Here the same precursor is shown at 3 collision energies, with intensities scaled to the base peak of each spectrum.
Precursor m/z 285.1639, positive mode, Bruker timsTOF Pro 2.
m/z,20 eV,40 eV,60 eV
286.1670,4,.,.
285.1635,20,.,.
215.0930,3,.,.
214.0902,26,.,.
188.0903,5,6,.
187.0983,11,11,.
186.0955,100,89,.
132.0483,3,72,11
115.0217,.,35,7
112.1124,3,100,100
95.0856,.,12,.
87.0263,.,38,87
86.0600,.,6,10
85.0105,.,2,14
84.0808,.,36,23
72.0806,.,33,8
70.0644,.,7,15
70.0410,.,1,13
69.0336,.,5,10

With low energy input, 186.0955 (C9H16NOS+) is the prominent product ion; with high energy input, 112.1124 (C7H14N+) is.
Question: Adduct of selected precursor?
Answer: [M+H]+
Question: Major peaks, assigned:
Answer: 214.0902 C10H16NO2S+; 186.0955 C9H16NOS+; 132.0483 C5H10NOS+; 115.0217 C5H7OS+; 112.1124 C7H14N+; 87.0263 C4H7S+; 85.0105 C4H5S+; 84.0808 C5H10N+
Question: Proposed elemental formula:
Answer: C14H24N2O2S
Question: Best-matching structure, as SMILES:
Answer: CC(C)(SCC(=O)NC1CCC1)C(=O)NC1CCC1
